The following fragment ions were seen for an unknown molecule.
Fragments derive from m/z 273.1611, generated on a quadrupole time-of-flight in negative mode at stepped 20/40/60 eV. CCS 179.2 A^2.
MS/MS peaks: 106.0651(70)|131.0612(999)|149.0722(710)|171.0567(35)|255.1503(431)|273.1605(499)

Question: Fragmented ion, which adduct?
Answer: [M-H]-
Question: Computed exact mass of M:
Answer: 274.1681
Question: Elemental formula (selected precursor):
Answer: C16H21N2O2-
Question: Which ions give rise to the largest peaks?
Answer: 255.1503 C16H19N2O-; 149.0722 C8H9N2O-; 131.0612 C8H7N2-
Question: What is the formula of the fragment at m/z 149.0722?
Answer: C8H9N2O-
Question: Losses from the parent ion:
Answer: H2O (water) to 255.1503
Question: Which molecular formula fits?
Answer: C16H22N2O2
Question: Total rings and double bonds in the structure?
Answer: 7
Question: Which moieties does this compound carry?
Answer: amide; benzene ring
Question: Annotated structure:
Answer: Cc1cccc(NC(=O)CC(C)(C)C2CC2)c1C(N)=O
